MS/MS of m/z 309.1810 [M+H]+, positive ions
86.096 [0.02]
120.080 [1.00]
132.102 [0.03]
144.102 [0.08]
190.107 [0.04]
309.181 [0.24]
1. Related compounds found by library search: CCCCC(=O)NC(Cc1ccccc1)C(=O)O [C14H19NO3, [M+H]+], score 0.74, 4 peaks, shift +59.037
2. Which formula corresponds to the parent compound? C16H24N2O4
3. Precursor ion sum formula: C16H25N2O4+
4. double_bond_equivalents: 6
5. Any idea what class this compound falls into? Organic acids and derivatives > Peptidomimetics > Hybrid peptides
6. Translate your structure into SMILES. CC(C)CC(NC(=O)C(O)C(N)Cc1ccccc1)C(=O)O
7. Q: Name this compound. Bestatin
8. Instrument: Orbitrap ID-X
9. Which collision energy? NCE 20%
